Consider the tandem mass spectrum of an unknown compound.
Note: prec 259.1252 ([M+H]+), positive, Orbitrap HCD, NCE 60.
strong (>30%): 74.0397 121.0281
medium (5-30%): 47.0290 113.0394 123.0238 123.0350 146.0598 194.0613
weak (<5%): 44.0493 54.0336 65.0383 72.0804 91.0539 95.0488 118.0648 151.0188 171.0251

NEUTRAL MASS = 258.1180
PRECURSOR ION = C12H17F2N2O2+
FRAGMENTS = 194.0613 C10H9FNO2+; 146.0598 C9H8NO+; 123.0238 C7H4FO+; 121.0281 C7H5O2+; 72.0804 C4H10N+
FORMULA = C12H16F2N2O2
RDBE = 5
GROUPS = amide, secondary amine, benzene ring
SMILES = FC(F)Oc1ccccc1C(=O)NCCNCC
